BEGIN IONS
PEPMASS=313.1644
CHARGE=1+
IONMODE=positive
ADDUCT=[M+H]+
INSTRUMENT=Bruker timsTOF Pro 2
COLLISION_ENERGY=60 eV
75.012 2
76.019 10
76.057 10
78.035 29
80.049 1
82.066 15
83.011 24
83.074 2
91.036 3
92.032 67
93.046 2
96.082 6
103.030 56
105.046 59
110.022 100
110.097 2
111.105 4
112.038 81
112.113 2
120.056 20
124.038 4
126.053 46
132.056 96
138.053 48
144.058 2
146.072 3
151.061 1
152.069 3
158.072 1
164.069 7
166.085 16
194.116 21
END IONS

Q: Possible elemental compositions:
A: C11H25ClN4O4 (+2.2 ppm), C15H19F3N4 (+3.0 ppm), C14H23F3O4 (+7.3 ppm); 30 CHNOPSFCl formulas within 10 ppm
Q: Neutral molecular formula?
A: C15H19F3N4
Q: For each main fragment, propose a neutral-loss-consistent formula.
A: 132.056 C7H6N3+, 112.038 C3H5F3N+, 110.022 C3H3F3N+, 105.046 C6H5N2+, 92.032 C3H4F2N+
Q: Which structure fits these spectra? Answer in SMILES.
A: N#Cc1cccnc1NCCC1CCN(CC(F)(F)F)CC1
Q: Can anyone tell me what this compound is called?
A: 2-({2-[1-(2,2,2-trifluoroethyl)piperidin-4-yl]ethyl}amino)pyridine-3-carbonitrile
